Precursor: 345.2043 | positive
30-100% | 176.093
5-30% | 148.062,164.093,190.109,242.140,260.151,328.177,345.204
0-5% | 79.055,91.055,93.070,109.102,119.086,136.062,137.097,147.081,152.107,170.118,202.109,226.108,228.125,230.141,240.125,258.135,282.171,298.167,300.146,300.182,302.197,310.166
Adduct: [M+H]+
Formula: C17H24N6O2
Fragments: 328.177 C17H22N5O2+, 176.093 C8H10N5+, 148.062 C6H6N5+
Smiles: C1COC(C2CCN(c3ncnc4c3ncn4CC)CC2)C1C(N)=O
Name: (2R,3S)-2-[1-(9-ethyl-9H-purin-6-yl)piperidin-4-yl]oxolane-3-carboxamide
Instrument: Bruker timsTOF Pro 2
Collision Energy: 40 eV
Ccs: 178.3
